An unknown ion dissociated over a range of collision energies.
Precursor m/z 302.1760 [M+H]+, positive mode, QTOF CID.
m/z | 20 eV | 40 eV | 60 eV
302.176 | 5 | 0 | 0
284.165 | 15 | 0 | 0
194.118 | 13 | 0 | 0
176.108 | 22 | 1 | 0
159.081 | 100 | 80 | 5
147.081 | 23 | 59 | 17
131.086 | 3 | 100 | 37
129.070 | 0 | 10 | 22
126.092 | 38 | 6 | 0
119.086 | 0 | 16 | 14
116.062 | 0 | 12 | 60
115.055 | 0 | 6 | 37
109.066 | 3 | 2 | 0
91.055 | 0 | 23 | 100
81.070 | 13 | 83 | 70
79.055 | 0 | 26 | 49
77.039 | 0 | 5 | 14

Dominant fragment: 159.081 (C11H11O+) at low energy, 91.055 (C7H7+) at high energy.
Fragments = 284.165 C18H22NO2+, 194.118 C11H16NO2+, 176.108 C11H14NO+, 159.081 C11H11O+, 147.081 C10H11O+, 131.086 C10H11+, 129.070 C10H9+, 126.092 C7H12NO+
Formula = C18H23NO3
Smiles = Cc1cccc(CC(CNC(=O)C2CC=CCC2)C(=O)O)c1
